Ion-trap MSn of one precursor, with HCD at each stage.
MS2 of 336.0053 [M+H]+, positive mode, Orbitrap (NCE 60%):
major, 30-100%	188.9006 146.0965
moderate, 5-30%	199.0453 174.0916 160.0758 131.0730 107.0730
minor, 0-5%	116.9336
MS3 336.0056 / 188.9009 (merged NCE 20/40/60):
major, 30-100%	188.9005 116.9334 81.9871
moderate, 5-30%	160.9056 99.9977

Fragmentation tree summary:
C15H15BrNOS+, minus C10H13N gives C5H2BrOS+
formula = C15H14BrNOS
smiles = CN(C)c1ccc(C=CC(=O)c2ccc(Br)s2)cc1
